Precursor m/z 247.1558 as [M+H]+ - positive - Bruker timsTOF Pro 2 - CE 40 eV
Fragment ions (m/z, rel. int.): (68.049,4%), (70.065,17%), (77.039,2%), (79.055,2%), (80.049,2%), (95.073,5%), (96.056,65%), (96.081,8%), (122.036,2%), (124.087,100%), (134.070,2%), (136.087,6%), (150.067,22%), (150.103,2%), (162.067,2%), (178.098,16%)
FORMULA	C13H18N4O
SMILES	O=C(C1CC12CCNC2)N1CCCn2nccc21
